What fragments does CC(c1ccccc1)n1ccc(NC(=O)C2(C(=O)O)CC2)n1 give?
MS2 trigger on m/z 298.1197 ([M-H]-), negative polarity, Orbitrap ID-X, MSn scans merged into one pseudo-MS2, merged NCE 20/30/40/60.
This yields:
peak_list <- data.frame(MZ = c(41.9984, 52.0192, 65.0145, 65.9985, 81.0332, 81.0458, 82.0411, 105.0459, 108.0204, 148.0517, 149.0592, 150.0673, 186.1034, 254.1293, 298.1192),
  intensity = c(18, 14, 48, 4, 20, 3, 4, 4, 100, 71, 49, 21, 3, 58, 14),
  assignment = c("CNO-", "C3H2N-", "C3HN2-", "C3NO-", "C3H3N3-", NA, "C3H4N3-", NA, "C4H2N3O-", "C7H6N3O-", "C7H7N3O-", "C7H8N3O-", "C11H12N3-", "C15H16N3O-", "C16H16N3O3-"))
